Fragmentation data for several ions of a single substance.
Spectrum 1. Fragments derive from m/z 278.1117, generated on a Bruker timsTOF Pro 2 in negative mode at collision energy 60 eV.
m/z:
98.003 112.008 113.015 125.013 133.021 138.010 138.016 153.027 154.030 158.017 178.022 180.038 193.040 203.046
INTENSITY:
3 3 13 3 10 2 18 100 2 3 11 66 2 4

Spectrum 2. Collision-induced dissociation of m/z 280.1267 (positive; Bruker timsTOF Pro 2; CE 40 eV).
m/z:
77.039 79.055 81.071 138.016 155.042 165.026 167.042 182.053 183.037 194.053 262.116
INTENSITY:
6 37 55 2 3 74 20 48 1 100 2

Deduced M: 279.1190 from 278.1117 as [M-H]-; 279.1194 from 280.1267 as [M+H]+.
FORMULA: C14H15F2N3O
FRAGMENTS: from the [M+H]+ precursor, 194.053 C9H6F2N3+, 182.053 C8H6F2N3+, 167.042 C8H5F2N2+, 165.026 C8H3F2N2+, 81.071 C6H9+
SMILES: OC1CCC(CNc2cnc3cc(F)c(F)cc3n2)C1
